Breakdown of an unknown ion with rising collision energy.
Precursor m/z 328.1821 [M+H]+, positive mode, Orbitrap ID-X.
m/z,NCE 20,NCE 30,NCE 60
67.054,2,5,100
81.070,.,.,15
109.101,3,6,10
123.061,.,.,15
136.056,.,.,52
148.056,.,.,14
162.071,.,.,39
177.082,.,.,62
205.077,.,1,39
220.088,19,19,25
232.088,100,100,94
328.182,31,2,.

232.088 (C12H11FN3O+) rules the low-energy spectrum, and 67.054 (C5H7+) rules the high-energy one.
formula	C19H22FN3O
name	3-{[2-(cyclohex-1-en-1-yl)ethyl]amino}-1-(3-fluoro-4-methylphenyl)-1,2-dihydropyrazin-2-one
smiles	Cc1ccc(-n2ccnc(NCCC3=CCCCC3)c2=O)cc1F
